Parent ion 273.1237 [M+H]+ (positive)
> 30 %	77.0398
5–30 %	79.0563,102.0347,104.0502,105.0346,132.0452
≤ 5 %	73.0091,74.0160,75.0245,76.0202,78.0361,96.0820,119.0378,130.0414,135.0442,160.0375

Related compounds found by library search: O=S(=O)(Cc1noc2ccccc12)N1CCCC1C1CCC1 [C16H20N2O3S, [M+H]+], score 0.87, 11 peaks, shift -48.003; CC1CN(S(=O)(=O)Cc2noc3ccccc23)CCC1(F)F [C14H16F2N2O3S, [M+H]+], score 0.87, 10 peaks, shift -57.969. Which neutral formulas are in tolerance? C15H16N2O3 (+1.2 ppm), C12H20ClF3O (+3.5 ppm), C15H16F4 (-8.8 ppm), C10H22FO5P (-9.1 ppm), C11H22ClFO4 (-9.7 ppm); 28 CHNOPSFCl formulas within 10 ppm. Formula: C15H16N2O3. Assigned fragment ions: 104.0502 C7H6N+, 79.0563 C6H7+, 77.0398 C6H5+. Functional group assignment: amide, benzene ring. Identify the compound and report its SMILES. O=C(Cc1noc2ccccc12)NC1CC2CCC1O2. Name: 2-(1,2-benzoxazol-3-yl)-N-[(1S,2R,4R)-7-oxabicyclo[2.2.1]heptan-2-yl]acetamide. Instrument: Bruker timsTOF Pro 2. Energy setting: 60 eV. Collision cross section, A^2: 165.6.
